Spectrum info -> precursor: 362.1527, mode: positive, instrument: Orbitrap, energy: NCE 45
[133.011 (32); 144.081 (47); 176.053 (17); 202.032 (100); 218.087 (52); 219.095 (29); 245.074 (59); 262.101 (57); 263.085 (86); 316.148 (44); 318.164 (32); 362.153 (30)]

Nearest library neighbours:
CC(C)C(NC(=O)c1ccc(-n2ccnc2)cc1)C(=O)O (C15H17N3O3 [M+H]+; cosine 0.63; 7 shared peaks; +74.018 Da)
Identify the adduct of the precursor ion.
[M+H]+
Candidate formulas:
C10H27N5O5S2 (+0.2 ppm), C18H23N3O3S (-1.6 ppm), C9H25FN7O3PS (-1.9 ppm), C11H26ClFN5O3P (+2.3 ppm); 40 CHNOPSFCl formulas within 5 ppm
Assigned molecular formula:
C18H23N3O3S
